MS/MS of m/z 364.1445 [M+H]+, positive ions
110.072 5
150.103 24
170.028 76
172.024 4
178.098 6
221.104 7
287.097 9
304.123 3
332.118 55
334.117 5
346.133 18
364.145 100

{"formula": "C16H21N5O3S", "neutral_losses": "H2O (water) to 346.133; CH4O (methanol) to 332.118", "smiles": "COCc1nc(C)c(C(=O)NC2CCCN(c3ccn(C)n3)C2=O)s1", "instrument": "Bruker timsTOF Pro 2", "collision_energy": "20 eV", "ccs": "190.5"}
